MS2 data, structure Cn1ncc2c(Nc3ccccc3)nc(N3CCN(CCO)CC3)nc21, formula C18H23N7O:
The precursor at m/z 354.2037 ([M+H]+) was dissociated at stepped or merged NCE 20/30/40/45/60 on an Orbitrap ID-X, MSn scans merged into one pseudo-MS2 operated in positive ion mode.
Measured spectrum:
- major (over 30%): 224.0930, 267.1350, 354.2032
- moderate (5 to 30%): 77.0385, 95.0491, 199.0979, 293.1508
- minor (up to 5%): 51.0229, 70.0650, 88.0755, 105.0447, 147.0666, 182.0714, 225.1135, 295.1665
